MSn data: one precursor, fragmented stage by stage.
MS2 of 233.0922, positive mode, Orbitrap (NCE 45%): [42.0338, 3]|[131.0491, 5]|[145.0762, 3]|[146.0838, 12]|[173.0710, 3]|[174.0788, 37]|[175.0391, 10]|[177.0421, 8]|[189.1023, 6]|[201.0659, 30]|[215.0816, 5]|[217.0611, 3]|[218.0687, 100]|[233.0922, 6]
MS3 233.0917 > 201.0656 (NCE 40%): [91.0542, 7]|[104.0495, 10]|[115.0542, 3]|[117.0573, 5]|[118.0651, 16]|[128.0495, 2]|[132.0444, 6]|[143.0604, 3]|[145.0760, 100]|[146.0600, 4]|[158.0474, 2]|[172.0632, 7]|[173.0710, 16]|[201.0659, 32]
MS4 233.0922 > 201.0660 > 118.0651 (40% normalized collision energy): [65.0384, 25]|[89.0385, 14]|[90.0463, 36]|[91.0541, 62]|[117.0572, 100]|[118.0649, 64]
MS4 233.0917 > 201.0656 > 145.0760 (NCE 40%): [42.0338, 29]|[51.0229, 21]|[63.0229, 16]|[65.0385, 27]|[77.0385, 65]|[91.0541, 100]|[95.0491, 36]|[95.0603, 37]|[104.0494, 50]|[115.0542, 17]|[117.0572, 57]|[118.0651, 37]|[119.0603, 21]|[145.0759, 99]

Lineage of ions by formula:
C12H13N2O3+ -(CH4O)-> C11H9N2O2+ -(C2O2)-> C9H9N2+
{"adduct": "[M+H]+", "formula": "C12H12N2O3", "smiles": "COc1ccc(C(=O)O)cc1-c1ccn(C)n1"}
